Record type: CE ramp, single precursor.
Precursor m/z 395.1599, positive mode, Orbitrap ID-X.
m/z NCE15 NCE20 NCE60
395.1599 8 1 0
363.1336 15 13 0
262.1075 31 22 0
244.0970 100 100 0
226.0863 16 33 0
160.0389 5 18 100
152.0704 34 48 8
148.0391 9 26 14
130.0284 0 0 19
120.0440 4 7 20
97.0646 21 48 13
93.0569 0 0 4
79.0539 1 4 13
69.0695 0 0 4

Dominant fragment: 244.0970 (C14H14NO3+) at low energy, 160.0389 (C9H6NO2+) at high energy.
1. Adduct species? [M+H]+
2. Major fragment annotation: 363.1336 C21H19N2O4+, 244.0970 C14H14NO3+, 226.0863 C14H12NO2+, 160.0389 C9H6NO2+, 152.0704 C8H10NO2+, 148.0391 C8H6NO2+, 130.0284 C8H4NO+, 120.0440 C7H6NO+
3. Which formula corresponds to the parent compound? C22H22N2O5
4. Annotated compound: methyl 4-{[6-(1,3-dioxo-1,3-dihydro-2H-isoindol-2-yl)hexanoyl]amino}benzoate
5. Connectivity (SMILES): COC(=O)c1ccc(NC(=O)CCCCCN2C(=O)c3ccccc3C2=O)cc1
